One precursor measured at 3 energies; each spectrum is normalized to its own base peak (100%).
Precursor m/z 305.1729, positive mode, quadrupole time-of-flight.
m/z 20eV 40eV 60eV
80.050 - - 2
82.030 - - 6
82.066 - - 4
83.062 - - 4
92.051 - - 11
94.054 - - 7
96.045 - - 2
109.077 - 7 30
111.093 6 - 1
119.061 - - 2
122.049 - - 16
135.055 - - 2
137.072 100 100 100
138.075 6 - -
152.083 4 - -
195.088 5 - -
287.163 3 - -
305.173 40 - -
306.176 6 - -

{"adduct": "[M+H]+", "fragments": "137.072 C7H9N2O+, 109.077 C6H9N2+, 92.051 C6H6N+", "formula": "C14H20N6O2", "smiles": "CCc1nn(C)cc1C(=O)NCC1CCC(c2ncn[nH]2)O1"}
